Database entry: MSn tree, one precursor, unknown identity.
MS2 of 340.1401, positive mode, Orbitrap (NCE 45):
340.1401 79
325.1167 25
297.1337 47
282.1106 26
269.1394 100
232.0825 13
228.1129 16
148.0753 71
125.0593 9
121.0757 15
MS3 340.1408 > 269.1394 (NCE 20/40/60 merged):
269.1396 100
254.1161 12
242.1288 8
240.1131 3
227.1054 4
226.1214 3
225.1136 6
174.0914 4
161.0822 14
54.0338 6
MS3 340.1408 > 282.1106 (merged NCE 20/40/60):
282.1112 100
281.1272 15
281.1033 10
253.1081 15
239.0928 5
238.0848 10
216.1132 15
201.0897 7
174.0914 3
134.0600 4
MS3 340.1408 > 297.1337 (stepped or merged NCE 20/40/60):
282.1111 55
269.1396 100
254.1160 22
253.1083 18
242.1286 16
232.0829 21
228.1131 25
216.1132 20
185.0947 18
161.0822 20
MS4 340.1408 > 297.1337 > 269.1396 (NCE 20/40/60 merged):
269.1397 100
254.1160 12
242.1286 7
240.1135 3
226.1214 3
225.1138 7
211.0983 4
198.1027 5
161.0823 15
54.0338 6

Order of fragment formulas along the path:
C17H18N5O3+ -(CHNO)-> C16H17N4O2+ -(CO)-> C15H17N4O+
ADDUCT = [M+H]+
FORMULA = C17H17N5O3
SMILES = n12c(C)c(C)n(-c3cccc(OC)c3)c1nc1c2c(=O)[nH]c(=O)n1C
